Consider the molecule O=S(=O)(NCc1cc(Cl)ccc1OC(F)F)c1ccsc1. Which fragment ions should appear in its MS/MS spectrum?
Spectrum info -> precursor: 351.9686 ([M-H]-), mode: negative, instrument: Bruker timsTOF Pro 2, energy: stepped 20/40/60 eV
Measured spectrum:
strong (>30%): 301.9722 [C11H9ClNO3S2-] 161.9691 [C4H4NO2S2-]
medium (5-30%): 351.9687 [C12H9ClF2NO3S2-] 146.9582 [C4H3O2S2-] 126.9960 [C6H4ClO-] 77.9663 [NO2S-]
weak (<5%): 267.9656 [C8H5ClF2NO3S-] 82.9964 [C4H3S-]
Ion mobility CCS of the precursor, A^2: 166.1
